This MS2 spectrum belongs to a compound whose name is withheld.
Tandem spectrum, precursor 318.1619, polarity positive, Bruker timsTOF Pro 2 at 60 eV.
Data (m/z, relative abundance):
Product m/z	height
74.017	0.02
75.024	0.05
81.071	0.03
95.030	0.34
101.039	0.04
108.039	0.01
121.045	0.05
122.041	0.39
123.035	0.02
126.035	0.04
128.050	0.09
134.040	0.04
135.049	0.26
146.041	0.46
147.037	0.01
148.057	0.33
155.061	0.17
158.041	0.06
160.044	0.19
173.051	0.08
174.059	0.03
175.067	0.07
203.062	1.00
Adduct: [M+H]+
Formula: C17H20FN3O2
Smiles: Cc1cn(-c2ccc(F)cc2)nc1C(=O)NC1(C)CCOCC1
